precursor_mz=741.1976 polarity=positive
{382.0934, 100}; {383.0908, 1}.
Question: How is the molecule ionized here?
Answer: [2M+Na]+
Question: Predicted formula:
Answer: C18H18ClN3O3
Question: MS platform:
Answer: Bruker timsTOF Pro 2
Question: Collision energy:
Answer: 20 eV
Question: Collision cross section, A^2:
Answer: 260.7
